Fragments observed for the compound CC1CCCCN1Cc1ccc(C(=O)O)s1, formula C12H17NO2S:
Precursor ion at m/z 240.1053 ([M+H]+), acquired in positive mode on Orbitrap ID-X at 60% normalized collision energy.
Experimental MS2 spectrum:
mz,intensity
53.038,195
85.010,195
97.010,532
113.005,999
141.000,796
